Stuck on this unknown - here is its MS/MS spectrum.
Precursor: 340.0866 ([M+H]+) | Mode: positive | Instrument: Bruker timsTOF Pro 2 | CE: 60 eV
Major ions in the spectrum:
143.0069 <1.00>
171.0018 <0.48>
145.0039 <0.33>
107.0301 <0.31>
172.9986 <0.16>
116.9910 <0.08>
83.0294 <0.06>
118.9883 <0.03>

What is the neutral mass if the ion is [M+H]+? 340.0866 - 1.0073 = 339.0793 Da.
formula_candidates=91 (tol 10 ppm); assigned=C15H15ClFN3O3; error=+2.1 ppm; rdbe=9
Major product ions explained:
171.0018 C8H5ClFO+, loss of C7H11N3O2
143.0069 C7H5ClF+, loss of C8H11N3O3
107.0301 C7H4F+, loss of C8H12ClN3O3
Which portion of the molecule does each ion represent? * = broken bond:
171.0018 *C(=O)c1cc(C)c(F)cc1Cl
143.0069 *c1cc(C)c(F)cc1Cl
107.0301 *c1cc(C)c(F)cc1*
The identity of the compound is Cc1nnc(C2CN(C(=O)c3cc(C)c(F)cc3Cl)CCO2)o1, formula C15H15ClFN3O3.
